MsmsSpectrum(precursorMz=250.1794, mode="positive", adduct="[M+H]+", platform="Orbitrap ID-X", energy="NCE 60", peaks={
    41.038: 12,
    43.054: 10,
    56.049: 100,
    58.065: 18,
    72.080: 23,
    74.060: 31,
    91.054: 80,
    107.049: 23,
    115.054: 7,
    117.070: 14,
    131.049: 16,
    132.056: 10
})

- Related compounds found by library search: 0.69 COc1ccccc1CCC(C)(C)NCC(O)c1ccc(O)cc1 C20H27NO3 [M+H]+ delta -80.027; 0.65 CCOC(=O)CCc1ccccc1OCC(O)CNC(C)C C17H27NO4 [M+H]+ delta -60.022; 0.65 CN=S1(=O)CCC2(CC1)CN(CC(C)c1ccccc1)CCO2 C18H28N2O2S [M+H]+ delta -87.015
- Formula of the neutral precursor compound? C15H23NO2
- Putative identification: Alprenolol
- Annotation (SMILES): C=CCc1ccccc1OCC(O)CNC(C)C
